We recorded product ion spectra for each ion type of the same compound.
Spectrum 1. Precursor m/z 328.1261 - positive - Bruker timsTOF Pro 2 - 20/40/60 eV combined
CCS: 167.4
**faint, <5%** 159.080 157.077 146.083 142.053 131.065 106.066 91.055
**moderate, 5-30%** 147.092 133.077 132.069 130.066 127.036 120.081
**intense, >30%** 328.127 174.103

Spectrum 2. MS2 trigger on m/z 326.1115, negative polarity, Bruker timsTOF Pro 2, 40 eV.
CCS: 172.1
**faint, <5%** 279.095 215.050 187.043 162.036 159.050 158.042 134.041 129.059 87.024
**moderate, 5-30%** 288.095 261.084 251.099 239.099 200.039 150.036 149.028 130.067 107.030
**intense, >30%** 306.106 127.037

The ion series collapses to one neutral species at 327.1188 from 328.1261 as [M+H]+; 327.1188 from 326.1115 as [M-H]-.
{"formula": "C18H15F2N3O", "fragments": "from the [M-H]- precursor, 306.106 C18H13FN3O-, 150.036 C8H5FNO-, 149.028 C8H4FNO-, 127.037 C7H5F2-, 107.030 C7H4F-", "smiles": "Cc1ccccc1-n1nccc1NC(=O)Cc1ccc(F)cc1F", "name": "2-(2,4-difluorophenyl)-N-[1-(2-methylphenyl)-1H-pyrazol-5-yl]acetamide"}
